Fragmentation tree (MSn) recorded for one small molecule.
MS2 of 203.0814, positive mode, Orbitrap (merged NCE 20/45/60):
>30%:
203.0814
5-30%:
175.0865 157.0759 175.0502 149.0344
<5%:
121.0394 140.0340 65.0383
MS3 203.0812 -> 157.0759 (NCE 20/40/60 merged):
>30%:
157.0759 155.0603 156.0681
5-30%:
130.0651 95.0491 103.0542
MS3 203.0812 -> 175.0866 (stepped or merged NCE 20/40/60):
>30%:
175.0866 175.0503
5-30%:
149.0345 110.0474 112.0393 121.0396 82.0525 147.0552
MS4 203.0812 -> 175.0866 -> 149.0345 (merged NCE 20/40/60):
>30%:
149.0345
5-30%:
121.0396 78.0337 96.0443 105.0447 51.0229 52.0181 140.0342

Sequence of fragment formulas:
C11H11N2O2+ -(CH2O2)-> C10H9N2+
C11H11N2O2+ -(CO)-> C10H11N2O+
1. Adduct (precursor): [M+H]+
2. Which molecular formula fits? C11H10N2O2
3. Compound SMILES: O=C(O)c1ccc2nc(C3CC3)cn2c1
4. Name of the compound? 2-cyclopropylimidazo[1,2-a]pyridine-6-carboxylic acid
